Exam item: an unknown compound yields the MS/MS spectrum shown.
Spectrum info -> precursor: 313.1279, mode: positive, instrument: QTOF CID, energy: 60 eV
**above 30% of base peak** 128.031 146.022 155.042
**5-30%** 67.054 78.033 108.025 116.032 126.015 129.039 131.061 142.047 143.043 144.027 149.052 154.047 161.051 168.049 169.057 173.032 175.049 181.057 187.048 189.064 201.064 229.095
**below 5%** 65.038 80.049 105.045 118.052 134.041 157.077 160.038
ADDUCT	[M+H]+
FORMULA	C14H15F3N4O
SMILES	Cc1noc(C2CCCN(c3cccc(C(F)(F)F)n3)C2)n1
